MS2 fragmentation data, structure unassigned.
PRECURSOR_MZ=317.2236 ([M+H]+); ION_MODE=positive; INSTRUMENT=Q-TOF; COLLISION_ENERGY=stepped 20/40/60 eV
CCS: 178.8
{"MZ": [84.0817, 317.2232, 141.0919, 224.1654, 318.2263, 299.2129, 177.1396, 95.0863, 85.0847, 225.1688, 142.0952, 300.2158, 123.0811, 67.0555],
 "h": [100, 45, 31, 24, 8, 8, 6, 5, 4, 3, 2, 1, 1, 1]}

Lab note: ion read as [M+H]+, so M = 317.2236 - 1.0073 = 316.2163 Da.
Q: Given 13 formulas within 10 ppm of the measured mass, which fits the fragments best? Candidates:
C16H29FN2O3 +0.3 ppm, 87%
C12H28N8S +1.8 ppm, 85%
C19H28N2O2 +3.9 ppm, 90%
Preferred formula C19H28N2O2 -- +3.9 ppm, RDBE 7, strongest fragment support.
What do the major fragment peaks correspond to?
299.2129 C19H27N2O+, loss of water (H2O)
224.1654 C13H22NO2+, loss of C6H7N
177.1396 C11H17N2+, loss of C8H12O2
141.0919 C8H13O2+, loss of C11H16N2
95.0863 C7H11+, loss of C12H18N2O2
84.0817 C5H10N+, loss of C14H19NO2; tetrahydropyridinium (piperidine type)
Annotated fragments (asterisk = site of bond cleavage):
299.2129 *CCC(CC(*)CC)C(=O)N1CCCC(Nc2ccccc2)C1
224.1654 *C1CCCN(C(=O)C2CCOC(CC)C2)C1
177.1396 *N1CCCC(Nc2ccccc2)C1
141.0919 *C(=O)C1CCOC(CC)C1
Structure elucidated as CCC1CC(C(=O)N2CCCC(Nc3ccccc3)C2)CCO1; its formula is C19H28N2O2.
